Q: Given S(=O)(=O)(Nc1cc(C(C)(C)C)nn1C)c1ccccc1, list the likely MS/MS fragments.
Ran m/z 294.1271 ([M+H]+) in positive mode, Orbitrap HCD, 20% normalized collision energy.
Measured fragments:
152.1184  45 | 153.1260  198 | 238.0649  43 | 294.1277  1000
